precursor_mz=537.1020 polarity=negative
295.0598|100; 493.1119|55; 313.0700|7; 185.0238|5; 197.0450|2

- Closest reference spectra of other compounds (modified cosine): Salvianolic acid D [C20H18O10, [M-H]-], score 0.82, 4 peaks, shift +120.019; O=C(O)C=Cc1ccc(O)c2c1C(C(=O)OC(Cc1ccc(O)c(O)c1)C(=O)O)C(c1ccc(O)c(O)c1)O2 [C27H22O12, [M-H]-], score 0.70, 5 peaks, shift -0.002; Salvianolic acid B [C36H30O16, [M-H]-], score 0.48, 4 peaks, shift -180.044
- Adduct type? [M-H]-
- Exact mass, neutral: 538.1111
- Possible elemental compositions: C11H24ClF5N10O3S2 (+1.8 ppm), C26H24Cl2N6OS (-3.1 ppm), C27H22O12 (-3.4 ppm), C27H16ClFN8O2 (+4.5 ppm); 350 CHNOPSFCl formulas within 5 ppm
- What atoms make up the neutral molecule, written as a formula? C27H22O12
- Assign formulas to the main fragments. 493.1119 C26H21O10-, 313.0700 C17H13O6-, 295.0598 C17H11O5-, 185.0238 C11H5O3-
- What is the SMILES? O=C(C=Cc1ccc(O)c2c1C(C(=O)O)C(c1ccc(O)c(O)c1)O2)OC(Cc1ccc(O)c(O)c1)C(=O)O
- Common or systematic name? Lithospermic acid
- Which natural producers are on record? Salvia miltiorrhiza, Lithospermum erythrorhizon and 6 more
- Which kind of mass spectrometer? Orbitrap ID-X
- Collision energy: NCE 15
